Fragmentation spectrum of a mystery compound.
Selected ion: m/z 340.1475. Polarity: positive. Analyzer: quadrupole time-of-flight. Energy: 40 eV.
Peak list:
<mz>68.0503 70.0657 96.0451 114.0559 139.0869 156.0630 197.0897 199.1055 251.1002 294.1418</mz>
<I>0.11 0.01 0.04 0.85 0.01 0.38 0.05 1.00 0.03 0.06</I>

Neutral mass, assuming [M+H]+: 340.1475 - 1.0073 = 339.1402 Da.
Formula: C16H19F2N3O3, +2.3 ppm, RDBE 8 (one of 48 candidates at 10 ppm).
Assign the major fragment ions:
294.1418 C15H18F2N3O+, loss of formic acid (or H2O + CO) (CH2O2)
199.1055 C10H13F2N2+, loss of C6H7NO3
156.0630 C8H8F2N+, loss of C8H12N2O3
114.0559 C5H8NO2+, loss of C11H12F2N2O
68.0503 C4H6N+, loss of C12H14F2N2O3
Note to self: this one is O=C(O)C1CCC(C(=O)N2CCN(c3cc(F)ccc3F)CC2)N1, C16H19F2N3O3.
Isomeric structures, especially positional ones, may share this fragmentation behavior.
